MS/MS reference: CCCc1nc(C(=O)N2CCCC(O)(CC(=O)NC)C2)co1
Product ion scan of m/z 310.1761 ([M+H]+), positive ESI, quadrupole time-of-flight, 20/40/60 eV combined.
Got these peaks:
• (138.0557,100)
• (292.1662,96)
• (274.1556,34)
• (110.0605,33)
• (310.1768,26)
• (138.0921,18)
• (261.1242,16)
• (233.1294,16)
• (155.1188,12)
• (137.1080,8)
• (96.0814,7)
• (167.0823,6)
• (80.0508,6)
• (81.0708,6)
• (110.0972,4)
• (156.0662,4)
